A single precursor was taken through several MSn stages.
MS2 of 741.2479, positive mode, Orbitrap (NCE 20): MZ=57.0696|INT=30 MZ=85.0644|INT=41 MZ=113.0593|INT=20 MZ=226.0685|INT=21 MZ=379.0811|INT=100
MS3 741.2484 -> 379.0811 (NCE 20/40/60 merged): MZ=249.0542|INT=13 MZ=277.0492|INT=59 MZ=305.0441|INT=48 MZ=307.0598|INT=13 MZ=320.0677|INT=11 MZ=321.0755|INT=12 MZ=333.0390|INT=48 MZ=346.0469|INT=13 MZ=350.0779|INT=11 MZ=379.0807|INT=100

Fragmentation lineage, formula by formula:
C34H40F3N2O13+ -(C13H25F3N2O6)-> C21H15O7+
Fragmented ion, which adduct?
[M+NH4]+
Identify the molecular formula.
C34H36F3NO13
Compound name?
Valrubicin
2D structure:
CCCCC(=O)OCC(=O)C1(O)Cc2c(O)c3c(c(O)c2C(OC2CC(NC(=O)C(F)(F)F)C(O)C(C)O2)C1)C(=O)c1c(OC)cccc1C3=O
